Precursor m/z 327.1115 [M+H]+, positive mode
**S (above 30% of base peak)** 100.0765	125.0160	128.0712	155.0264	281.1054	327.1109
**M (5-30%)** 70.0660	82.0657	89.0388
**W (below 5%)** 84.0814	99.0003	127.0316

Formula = C15H19ClN2O4
Diagnostic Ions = 125.0160 = chlorobenzyl, 70.0660 = pyrrolinium (proline/pyrrolidine immonium)
Rdbe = 7
Smiles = COc1ccc(Cl)cc1CNC(=O)CN1CCCC1C(=O)O
Name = 1-({[(5-chloro-2-methoxyphenyl)methyl]carbamoyl}methyl)pyrrolidine-2-carboxylic acid
Instrument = Bruker timsTOF Pro 2
Collision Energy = stepped 20/40/60 eV
Ccs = 180.9
